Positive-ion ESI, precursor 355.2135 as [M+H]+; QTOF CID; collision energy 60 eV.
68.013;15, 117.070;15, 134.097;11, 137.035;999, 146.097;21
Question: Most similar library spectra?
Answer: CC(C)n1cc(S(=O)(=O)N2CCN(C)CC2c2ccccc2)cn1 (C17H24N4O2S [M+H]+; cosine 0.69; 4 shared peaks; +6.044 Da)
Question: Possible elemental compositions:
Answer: C12H28ClFN8O (+1.0 ppm), C20H26N4O2 (+1.8 ppm), C17H30N4O2S (-7.7 ppm), C17H27F5N2 (-9.1 ppm); 41 CHNOPSFCl formulas within 10 ppm
Question: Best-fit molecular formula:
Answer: C20H26N4O2
Question: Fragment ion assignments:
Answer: 137.035 C6H5N2O2+
Question: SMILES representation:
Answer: CC(C)C(CNC(=O)c1cc2n(n1)CCO2)N1CCc2ccccc2C1
Question: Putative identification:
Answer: N-[3-methyl-2-(1,2,3,4-tetrahydroisoquinolin-2-yl)butyl]-2H,3H-pyrazolo[3,2-b][1,3]oxazole-6-carboxamide
